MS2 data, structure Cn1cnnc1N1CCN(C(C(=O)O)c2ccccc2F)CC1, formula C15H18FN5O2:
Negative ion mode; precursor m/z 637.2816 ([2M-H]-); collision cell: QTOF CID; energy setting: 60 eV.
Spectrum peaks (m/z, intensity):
136.0561  100; 116.0487  15; 116.0530  8; 99.0941  3
CCS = 262.3
